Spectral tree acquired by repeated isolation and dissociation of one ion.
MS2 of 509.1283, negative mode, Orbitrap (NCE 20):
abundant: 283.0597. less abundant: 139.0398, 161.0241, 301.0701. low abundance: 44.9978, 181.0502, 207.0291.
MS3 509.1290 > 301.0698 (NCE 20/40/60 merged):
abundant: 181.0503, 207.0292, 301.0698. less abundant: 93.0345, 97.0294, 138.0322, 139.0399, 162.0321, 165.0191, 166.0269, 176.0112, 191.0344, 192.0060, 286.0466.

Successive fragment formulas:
C23H25O13- -(C7H12O7)-> C16H13O6-
{"adduct": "[M+HCOO]-", "formula": "C22H24O11", "class": "Carbohydrates and carbohydrate conjugates", "smiles": "COc1cc(O)c2c(=O)cc(C3(O)C=CC(OC4OC(CO)C(O)C(O)C4O)C=C3)oc2c1"}
